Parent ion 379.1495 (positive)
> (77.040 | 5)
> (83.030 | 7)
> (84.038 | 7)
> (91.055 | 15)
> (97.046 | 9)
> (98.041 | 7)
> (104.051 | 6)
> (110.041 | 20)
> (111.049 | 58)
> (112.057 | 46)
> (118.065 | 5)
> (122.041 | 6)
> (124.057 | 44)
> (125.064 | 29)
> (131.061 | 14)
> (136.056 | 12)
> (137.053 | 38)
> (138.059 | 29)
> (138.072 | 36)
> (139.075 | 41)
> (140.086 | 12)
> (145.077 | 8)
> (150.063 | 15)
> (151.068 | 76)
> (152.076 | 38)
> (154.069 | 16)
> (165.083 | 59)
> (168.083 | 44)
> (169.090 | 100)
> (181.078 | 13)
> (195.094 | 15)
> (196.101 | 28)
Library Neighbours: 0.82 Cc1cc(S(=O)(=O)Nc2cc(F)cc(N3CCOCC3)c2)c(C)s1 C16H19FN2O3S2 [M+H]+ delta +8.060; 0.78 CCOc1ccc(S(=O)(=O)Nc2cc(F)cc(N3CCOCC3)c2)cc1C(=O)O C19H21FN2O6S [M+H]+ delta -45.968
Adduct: [M+H]+
Neutral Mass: 378.1413
Formula: C19H23FN2O3S
Fragments: 168.083 C9H11FNO+; 165.083 C9H10FN2+; 154.069 C8H12NS+; 151.068 C8H8FN2+; 138.072 C8H9FN+; 124.057 C7H7FN+; 112.057 C6H7FN+; 110.041 C6H5FN+
Rdbe: 9
Groups: aniline nitrogen; sulfonamide; benzene ring; morpholine; aryl fluoride
Smiles: CC(C)c1ccc(S(=O)(=O)Nc2cc(F)cc(N3CCOCC3)c2)cc1
Instrument: Bruker timsTOF Pro 2
Collision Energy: 60 eV
Ccs: 197.9
